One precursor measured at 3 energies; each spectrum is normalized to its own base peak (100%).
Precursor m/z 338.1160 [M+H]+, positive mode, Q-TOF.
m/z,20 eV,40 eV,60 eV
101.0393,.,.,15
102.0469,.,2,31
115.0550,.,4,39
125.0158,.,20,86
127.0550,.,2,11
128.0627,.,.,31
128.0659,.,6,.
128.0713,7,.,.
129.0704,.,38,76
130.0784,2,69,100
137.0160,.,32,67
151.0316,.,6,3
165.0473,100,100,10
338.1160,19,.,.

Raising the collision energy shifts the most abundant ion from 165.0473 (C10H10Cl+) to 130.0784 (C10H10+).
FORMULA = C17H20ClNO4
SMILES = O=C(O)CC1CN(C(=O)C2(c3cccc(Cl)c3)CCC2)CCO1
